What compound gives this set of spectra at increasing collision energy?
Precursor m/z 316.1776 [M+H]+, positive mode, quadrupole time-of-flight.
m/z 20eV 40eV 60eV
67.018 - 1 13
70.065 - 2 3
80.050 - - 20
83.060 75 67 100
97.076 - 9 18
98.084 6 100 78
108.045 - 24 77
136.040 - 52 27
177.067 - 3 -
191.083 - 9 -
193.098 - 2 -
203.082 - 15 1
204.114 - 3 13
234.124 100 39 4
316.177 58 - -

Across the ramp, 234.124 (C12H16N3O2+) is the base peak at the low end and 83.060 (C4H7N2+) at the high end.
Fragments: 234.124 C12H16N3O2+, 204.114 C11H14N3O+, 203.082 C11H11N2O2+, 136.040 C7H6NO2+, 108.045 C6H6NO+, 98.084 C5H10N2+, 97.076 C5H9N2+, 83.060 C4H7N2+
Formula: C16H21N5O2
Smiles: c1cn(C)c(C2CN(C(=O)c3cc(C)nc(O)c3)CCN2C)n1
